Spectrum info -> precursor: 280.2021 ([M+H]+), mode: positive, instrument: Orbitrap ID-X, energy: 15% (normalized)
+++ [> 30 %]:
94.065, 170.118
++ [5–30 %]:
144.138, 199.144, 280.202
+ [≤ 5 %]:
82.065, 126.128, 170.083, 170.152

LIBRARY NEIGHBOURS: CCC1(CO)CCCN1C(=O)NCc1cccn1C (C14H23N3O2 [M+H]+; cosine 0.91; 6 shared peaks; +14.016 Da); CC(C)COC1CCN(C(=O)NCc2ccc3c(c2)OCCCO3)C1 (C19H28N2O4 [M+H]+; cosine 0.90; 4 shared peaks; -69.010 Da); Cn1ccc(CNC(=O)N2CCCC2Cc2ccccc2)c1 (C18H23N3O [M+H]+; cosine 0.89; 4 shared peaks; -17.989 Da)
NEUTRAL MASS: 279.1947
CANDIDATE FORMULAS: C15H25N3O2 (+0.5 ppm), C8H25N9S (-1.9 ppm), C12H26FN3O3 (-3.6 ppm), C10H26ClN7 (+3.6 ppm)
FORMULA: C15H25N3O2
SMILES: CCC1(CO)CCN(C(=O)NCc2cccn2C)CC1
